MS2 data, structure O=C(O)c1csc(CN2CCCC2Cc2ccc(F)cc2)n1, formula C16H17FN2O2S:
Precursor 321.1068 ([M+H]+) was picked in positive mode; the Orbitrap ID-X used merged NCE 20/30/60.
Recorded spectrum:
192.118 100
44.049 21
109.045 19
321.107 12
70.065 4
